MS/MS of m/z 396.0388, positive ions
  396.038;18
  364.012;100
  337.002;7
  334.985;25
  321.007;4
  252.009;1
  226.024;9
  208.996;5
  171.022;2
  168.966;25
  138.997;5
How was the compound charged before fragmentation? [M+H]+
Neutral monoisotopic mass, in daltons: 395.0303
Neutral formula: C16H18BrN3O2S
Which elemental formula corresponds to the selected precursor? C16H19BrN3O2S+
Q: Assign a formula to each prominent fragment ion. 364.012 C15H15BrN3OS+; 334.985 C14H12BrN2OS+; 226.024 C10H13BrN+; 208.996 C10H10Br+; 168.966 C7H6Br+; 138.997 C5H3N2OS+
How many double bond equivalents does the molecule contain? 9
Substance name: 3-[(2-bromophenyl)methyl]-N-[4-(methoxymethyl)-1,3-thiazol-2-yl]azetidine-1-carboxamide
Output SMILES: COCc1csc(NC(=O)N2CC(Cc3ccccc3Br)C2)n1
MS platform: Bruker timsTOF Pro 2
Collision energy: 20 eV
Collision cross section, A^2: 186.4
